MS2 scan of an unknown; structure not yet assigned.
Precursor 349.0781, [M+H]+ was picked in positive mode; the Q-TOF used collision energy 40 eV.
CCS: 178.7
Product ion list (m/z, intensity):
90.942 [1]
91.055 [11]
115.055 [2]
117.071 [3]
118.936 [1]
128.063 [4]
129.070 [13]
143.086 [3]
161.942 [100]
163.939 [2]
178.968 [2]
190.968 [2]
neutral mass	348.0699
precursor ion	C17H18ClN2O2S+
fragments	161.942 C4HClNO2S+, 129.070 C10H9+, 91.055 C7H7+
diagnostic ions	91.055 = benzyl/tropylium
formula	C17H17ClN2O2S
rdbe	10
groups	amide; benzene ring; pyrrolidine; aryl chloride
smiles	C1CCC12CN(C(=O)c1snc(O)c1Cl)CC2c1ccccc1
